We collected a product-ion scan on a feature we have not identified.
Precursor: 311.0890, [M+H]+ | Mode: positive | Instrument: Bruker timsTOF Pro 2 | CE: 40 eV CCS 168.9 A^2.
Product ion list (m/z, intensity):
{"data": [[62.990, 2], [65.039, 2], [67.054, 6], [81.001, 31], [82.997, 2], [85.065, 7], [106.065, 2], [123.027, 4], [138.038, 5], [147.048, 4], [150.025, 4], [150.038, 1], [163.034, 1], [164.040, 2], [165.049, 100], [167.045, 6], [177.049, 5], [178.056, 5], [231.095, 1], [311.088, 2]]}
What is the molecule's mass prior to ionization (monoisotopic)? 310.0810. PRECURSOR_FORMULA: C14H19N2O2S2+. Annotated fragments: 178.056 C9H10N2S+; 177.049 C9H9N2S+; 165.049 C8H9N2S+; 150.025 C7H6N2S+; 147.048 C6H11O2S+; 81.001 CH5O2S+; 67.054 C5H7+. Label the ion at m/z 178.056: C9H10N2S+. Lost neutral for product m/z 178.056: C5H9O2S. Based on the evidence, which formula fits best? C14H18N2O2S2. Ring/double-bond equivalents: 7. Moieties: sulfone; benzene ring; thiazole. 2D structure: Cc1ccc2sc(NC(C)C3(S(C)(=O)=O)CC3)nc2c1. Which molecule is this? N-[1-(1-methanesulfonylcyclopropyl)ethyl]-5-methyl-1,3-benzothiazol-2-amine.
